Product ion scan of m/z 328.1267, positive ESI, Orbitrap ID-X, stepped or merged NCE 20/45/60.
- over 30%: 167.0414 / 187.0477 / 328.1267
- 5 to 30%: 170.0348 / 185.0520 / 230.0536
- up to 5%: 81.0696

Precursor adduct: [M+H]+. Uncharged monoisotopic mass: 327.1195. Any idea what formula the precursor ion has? C15H17F3N3O2+. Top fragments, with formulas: 230.0536 C9H7F3N3O+, 187.0477 C8H6F3N2+, 170.0348 C9H4N3O+, 167.0414 C8H5F2N2+. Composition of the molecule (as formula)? C15H16F3N3O2. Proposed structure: O=C(NC1CCC(O)CC1)c1c(C(F)(F)F)nc2ccccn12. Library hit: N-[(1r,4r)-4-hydroxycyclohexyl]-2-(trifluoromethyl)imidazo[1,2-a]pyridine-3-carboxamide.
